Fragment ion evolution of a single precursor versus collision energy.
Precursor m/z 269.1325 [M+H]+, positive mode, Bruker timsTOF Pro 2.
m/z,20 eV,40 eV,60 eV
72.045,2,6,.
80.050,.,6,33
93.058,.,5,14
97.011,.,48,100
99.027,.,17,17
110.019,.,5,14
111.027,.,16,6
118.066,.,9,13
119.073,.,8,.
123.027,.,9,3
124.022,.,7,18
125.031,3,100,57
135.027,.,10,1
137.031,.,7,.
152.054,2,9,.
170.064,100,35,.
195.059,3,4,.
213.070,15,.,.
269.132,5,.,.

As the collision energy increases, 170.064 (C8H12NOS+) gives way to 97.011 (C5H5S+) as the dominant ion.
{"fragments": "213.070 C9H13N2O2S+, 170.064 C8H12NOS+, 125.031 C6H7NS+, 124.022 C6H6NS+, 111.027 C6H7S+, 110.019 C6H6S+, 99.027 C5H7S+, 97.011 C5H5S+", "formula": "C13H20N2O2S", "smiles": "CC(C)(C)NC(=O)N1CCOC(c2cccs2)C1"}
